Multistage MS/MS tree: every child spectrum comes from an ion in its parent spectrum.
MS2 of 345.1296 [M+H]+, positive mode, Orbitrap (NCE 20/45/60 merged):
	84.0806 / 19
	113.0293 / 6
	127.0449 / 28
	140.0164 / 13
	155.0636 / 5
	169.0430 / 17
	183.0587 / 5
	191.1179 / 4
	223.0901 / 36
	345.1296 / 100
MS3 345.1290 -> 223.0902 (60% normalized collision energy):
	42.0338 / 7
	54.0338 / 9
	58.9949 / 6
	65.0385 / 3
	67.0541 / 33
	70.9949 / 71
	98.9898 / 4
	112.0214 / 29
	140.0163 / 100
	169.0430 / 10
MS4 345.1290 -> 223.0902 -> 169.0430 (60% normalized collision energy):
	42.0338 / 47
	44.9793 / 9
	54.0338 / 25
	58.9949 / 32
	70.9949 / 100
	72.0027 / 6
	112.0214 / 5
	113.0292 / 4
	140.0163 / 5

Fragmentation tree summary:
C15H25N2O3S2+ -(C4H10O2S)-> C11H15N2OS+ -(C4H6)-> C7H9N2OS+
formula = C15H24N2O3S2
smiles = Cc1nc(C)sc1C(=O)N1CCC(S(=O)(=O)CC(C)C)CC1
